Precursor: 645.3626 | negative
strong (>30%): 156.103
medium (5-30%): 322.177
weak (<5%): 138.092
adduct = [2M-H]-
formula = C16H25N3O4
fragments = 322.177 C16H24N3O4-, 156.103 C8H14NO2-
rdbe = 6
smiles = C1CCCC(CCC(=O)O)N1C(=O)CCc1nc(C(C)C)no1
instrument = Bruker timsTOF Pro 2
collision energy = 60 eV
ccs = 253.9
